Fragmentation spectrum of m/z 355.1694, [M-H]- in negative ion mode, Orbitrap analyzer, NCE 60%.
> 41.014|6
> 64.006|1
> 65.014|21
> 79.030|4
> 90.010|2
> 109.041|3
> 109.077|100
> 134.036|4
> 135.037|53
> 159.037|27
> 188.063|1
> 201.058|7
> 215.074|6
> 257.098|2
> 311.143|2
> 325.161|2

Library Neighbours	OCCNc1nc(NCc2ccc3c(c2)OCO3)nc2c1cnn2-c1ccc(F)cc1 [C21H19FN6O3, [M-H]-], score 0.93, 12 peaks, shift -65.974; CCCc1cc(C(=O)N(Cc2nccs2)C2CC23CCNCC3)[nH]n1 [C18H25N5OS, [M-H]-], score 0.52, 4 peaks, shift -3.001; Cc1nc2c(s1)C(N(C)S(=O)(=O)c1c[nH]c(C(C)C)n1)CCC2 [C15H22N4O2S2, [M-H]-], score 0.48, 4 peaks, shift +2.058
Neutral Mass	356.1761
Formula	C18H21FN6O
Fragments	215.074 C11H8FN4-
Smiles	OCCNc1nc(NC2CCCC2)nc2c1cnn2-c1ccc(F)cc1
